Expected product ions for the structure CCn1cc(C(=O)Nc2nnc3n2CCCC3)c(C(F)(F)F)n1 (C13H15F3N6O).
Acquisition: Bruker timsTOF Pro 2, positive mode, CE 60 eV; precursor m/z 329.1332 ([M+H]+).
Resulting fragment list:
# mass/charge|abundance|Ion
87.005|116|
115.995|35|
120.020|30|C5H2N3O+
143.006|155|C5HF2N2O+
163.012|1000|C5H2F3N2O+
191.043|65|C7H6F3N2O+
261.090|34|C11H10FN6O+
CCS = 169.4
